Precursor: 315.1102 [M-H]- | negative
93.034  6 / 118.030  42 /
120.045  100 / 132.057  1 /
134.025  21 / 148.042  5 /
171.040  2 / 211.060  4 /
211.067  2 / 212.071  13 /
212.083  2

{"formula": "C15H16N4O4", "precursor_ion": "C15H15N4O4-", "fragments": "134.025 C7H4NO2-; 120.045 C7H6NO-; 118.030 C7H4NO-", "smiles": "COCCn1ccc(NC(=O)Cn2c(=O)oc3ccccc32)n1", "name": "N-[1-(2-methoxyethyl)-1H-pyrazol-3-yl]-2-(2-oxo-2,3-dihydro-1,3-benzoxazol-3-yl)acetamide", "instrument": "Bruker timsTOF Pro 2", "collision_energy": "40 eV", "ccs": "180.1"}
